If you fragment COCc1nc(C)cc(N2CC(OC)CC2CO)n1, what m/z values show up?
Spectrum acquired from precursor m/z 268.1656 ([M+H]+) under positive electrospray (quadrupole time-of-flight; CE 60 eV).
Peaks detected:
80.050 (7), 92.050 (14), 106.055 (19), 107.061 (21), 119.061 (6), 132.065 (14), 133.076 (20), 147.079 (14), 148.088 (22), 173.095 (19), 174.103 (100)
Ion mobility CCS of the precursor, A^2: 163.7
